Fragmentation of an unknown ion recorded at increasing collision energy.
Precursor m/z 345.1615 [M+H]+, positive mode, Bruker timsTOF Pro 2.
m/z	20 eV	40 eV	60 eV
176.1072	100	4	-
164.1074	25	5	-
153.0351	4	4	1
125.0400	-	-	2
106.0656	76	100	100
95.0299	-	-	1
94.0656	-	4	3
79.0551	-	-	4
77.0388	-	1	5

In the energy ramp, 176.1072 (C11H14NO+) starts as the base peak and 106.0656 (C7H8N+) ends as it.
1. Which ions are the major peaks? 176.1072 C11H14NO+, 164.1074 C10H14NO+, 106.0656 C7H8N+
2. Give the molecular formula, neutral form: C19H21FN2O3
3. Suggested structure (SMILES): COc1cc(C(=O)NCc2ccc(NC(=O)C(C)C)cc2)ccc1F
